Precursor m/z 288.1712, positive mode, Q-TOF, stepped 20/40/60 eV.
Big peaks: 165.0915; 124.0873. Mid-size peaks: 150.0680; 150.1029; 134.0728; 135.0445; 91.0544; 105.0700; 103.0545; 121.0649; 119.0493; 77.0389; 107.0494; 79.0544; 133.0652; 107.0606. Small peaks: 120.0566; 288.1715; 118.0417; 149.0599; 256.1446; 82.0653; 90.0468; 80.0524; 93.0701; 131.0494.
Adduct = [M+H]+
Precursor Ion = C16H22N3O2+
Diagnostic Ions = 91.0544 = benzyl/tropylium; 77.0389 = phenyl
Formula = C16H21N3O2
Rdbe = 8
Smiles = COc1ccc(C(C)Nc2nc(C)cc(C)n2)cc1OC
